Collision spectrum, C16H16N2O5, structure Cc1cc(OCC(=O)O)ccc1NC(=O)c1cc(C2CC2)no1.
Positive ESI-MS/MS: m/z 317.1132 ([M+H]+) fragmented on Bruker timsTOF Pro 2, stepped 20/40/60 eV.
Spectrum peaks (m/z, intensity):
82.066  339 (C5H8N+)
108.045  434 (C6H6NO+)
110.061  638 (C6H8NO+)
134.060  254 (C8H8NO+)
136.040  177 (C7H6NO2+)
180.066  240 (C9H10NO3+)
271.108  939 (C15H15N2O3+)
317.114  999 (C16H17N2O5+)
CCS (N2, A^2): 181.8
